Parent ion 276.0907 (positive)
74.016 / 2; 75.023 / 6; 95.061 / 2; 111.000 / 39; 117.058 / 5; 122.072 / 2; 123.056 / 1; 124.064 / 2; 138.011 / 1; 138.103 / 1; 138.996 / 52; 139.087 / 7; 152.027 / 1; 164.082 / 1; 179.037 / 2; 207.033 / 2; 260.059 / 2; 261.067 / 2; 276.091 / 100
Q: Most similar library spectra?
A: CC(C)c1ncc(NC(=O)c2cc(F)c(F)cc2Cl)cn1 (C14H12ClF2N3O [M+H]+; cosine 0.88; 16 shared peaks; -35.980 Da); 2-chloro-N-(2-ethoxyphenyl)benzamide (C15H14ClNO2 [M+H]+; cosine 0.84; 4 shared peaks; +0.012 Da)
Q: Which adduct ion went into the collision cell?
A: [M+H]+
Q: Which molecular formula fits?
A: C14H14ClN3O
Q: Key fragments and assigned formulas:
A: 138.996 C7H4ClO+, 111.000 C6H4Cl+, 75.023 C6H3+
Q: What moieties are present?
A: amide; benzene ring; pyrimidine; aryl chloride
Q: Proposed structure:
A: CC(C)c1ncc(NC(=O)c2ccccc2Cl)cn1
Q: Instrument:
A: Bruker timsTOF Pro 2
Q: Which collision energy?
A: 20/40/60 eV combined
